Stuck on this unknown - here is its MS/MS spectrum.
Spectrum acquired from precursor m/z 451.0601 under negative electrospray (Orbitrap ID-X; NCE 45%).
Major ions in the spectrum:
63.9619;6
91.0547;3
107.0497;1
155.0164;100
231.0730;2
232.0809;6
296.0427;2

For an [M-H]- ion, the uncharged species has mass 451.0601 + 1.0073 = 452.0674 Da.
Against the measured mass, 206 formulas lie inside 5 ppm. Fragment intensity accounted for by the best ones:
C12H14F2N8O7S -0.1 ppm, 100%
C10H16F4N8O4S2 +0.4 ppm, 100%
C14H20N4O9S2 +0.5 ppm, 100%
C20H18F2N2O4S2 -0.5 ppm, 100%
Tied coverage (C20H18F2N2O4S2 / C14H20N4O9S2). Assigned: C20H18F2N2O4S2 | -0.5 ppm | RDBE 12
My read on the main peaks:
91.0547 C7H7-, loss of C13H10F2N2O4S2
63.9619 O2S-, loss of C20H17F2N2O2S
The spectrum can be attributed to N,N'-(4,5-Difluoro-1,2-phenylene)bis(4-methylbenzenesulfonamide), C20H18F2N2O4S2, Cc1ccc(S(=O)(=O)Nc2cc(F)c(F)cc2NS(=O)(=O)c2ccc(C)cc2)cc1.
